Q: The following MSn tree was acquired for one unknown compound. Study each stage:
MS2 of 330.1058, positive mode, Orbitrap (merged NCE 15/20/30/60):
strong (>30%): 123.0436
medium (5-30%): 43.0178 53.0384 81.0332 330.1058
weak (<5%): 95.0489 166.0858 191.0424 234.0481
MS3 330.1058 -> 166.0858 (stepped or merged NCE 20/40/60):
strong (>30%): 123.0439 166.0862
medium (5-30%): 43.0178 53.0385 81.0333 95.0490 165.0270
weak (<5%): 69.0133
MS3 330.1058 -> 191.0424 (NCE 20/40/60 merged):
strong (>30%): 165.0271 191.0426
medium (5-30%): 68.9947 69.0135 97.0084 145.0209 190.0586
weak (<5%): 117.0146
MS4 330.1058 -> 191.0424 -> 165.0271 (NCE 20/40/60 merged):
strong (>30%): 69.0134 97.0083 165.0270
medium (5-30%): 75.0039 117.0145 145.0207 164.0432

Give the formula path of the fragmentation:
C14H15F3N3O3+ -(C5H3F3N2O)-> C9H12NO2+
C14H15F3N3O3+ -(C7H9NO2)-> C7H6F3N2O+ -(C2H2)-> C5H4F3N2O+
Q: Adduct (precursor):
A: [M+H]+
Q: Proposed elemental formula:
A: C14H14F3N3O3
Q: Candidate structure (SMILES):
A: FC(F)(F)c1ccc(=O)n(CCNC(=O)c2cc(C)oc2C)n1
